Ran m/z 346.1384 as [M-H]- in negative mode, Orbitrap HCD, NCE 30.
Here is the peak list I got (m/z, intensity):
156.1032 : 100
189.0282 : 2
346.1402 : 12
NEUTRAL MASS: 347.1457
FORMULA: C15H20F3N3O3
SMILES: FC(F)(F)c1nn(C)cc1CC(=O)N1CCCC(CCC(=O)O)C1
